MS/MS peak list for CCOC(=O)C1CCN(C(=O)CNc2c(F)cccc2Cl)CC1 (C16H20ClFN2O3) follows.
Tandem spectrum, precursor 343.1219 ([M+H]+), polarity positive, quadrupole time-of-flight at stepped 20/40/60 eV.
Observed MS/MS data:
1) 158.0173 ... 100 = C7H6ClFN+
2) 158.1183 ... 47 = C8H16NO2+
3) 343.1227 ... 29 = C16H21ClFN2O3+
4) 112.0762 ... 14 = C6H10NO+
5) 111.0000 ... 11 = C6H4Cl+
6) 95.0296 ... 8 = C6H4F+
7) 84.0811 ... 7 = C5H10N+
8) 102.0342 ... 6 = C7H4N+
9) 75.0232 ... 4 = C6H3+
